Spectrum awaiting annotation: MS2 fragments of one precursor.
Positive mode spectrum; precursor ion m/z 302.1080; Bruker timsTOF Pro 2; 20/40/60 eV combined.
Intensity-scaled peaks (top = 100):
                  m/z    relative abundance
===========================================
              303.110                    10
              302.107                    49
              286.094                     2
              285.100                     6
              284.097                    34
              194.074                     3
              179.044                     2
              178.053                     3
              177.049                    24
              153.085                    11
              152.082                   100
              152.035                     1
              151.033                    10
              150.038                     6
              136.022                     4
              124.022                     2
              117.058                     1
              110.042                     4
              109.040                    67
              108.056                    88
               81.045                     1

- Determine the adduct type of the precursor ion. [M+H]+
- What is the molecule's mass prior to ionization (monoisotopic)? 301.0997
- Write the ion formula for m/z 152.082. C7H10N3O+
- Loss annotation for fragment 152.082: C7H6N2S
- Molecular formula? C14H15N5OS
- What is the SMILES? Cc1cc(C(=O)NCCNc2nc3ccccc3s2)[nH]n1
- Molecule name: N-{2-[(1,3-benzothiazol-2-yl)amino]ethyl}-3-methyl-1H-pyrazole-5-carboxamide
